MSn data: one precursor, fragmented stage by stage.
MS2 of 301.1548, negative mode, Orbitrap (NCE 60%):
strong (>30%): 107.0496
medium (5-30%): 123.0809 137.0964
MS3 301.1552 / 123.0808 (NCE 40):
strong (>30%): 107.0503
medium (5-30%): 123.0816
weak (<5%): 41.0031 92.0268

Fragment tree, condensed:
C17H21N2O3-, minus C9H10N2O2 gives C8H11O-
{"adduct": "[M-H]-", "formula": "C17H22N2O3", "smiles": "Cc1ccccc1OCC(=O)NN=C1CC(=O)CC(C)(C)C1"}
